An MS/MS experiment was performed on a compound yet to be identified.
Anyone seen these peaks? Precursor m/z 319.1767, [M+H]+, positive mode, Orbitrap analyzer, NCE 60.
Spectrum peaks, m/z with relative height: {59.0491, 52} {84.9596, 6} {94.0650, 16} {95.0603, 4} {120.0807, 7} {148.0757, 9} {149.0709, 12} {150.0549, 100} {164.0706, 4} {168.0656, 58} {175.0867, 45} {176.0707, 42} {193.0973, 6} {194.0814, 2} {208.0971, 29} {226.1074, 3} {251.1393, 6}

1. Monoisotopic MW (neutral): 318.1692
2. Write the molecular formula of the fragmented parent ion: C16H23N4O3+
3. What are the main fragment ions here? 208.0971 C11H14NO3+, 176.0707 C10H10NO2+, 175.0867 C10H11N2O+, 150.0549 C8H8NO2+, 149.0709 C8H9N2O+, 148.0757 C9H10NO+, 94.0650 C6H8N+, 59.0491 C3H7O+
4. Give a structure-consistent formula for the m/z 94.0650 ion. C6H8N+
5. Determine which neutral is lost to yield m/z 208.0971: C5H9N3
6. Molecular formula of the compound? C16H22N4O3
7. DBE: 8
8. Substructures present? amide; methoxy; pyridine; pyrazole
9. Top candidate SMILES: COCCn1c(C)cc(C)c(C(=O)NCCn2cccn2)c1=O
